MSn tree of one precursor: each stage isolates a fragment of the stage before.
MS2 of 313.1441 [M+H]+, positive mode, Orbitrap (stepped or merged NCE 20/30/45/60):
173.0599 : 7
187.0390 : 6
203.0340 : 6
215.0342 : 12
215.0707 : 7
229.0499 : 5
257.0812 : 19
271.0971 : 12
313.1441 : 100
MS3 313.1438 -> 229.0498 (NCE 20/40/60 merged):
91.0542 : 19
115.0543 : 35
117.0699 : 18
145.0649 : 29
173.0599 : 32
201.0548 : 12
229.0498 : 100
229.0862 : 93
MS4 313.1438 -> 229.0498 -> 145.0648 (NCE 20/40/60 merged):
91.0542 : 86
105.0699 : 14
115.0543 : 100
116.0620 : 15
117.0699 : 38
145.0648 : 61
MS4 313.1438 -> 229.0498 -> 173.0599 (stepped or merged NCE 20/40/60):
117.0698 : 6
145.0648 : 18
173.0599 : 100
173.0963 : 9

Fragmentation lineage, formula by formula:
C19H21O4+ -(C6H12)-> C13H9O4+ -(C2O2)-> C11H9O2+
- Identify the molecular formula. C19H20O4
- What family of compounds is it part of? Coumarins and derivatives / Pyranocoumarins
- Deduced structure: C=CC(C)(C)c1c2c(c(O)c3ccc(=O)oc13)C=CC(C)(C)O2
- Which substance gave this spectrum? nor-Dentatin
- Most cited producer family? Rutaceae
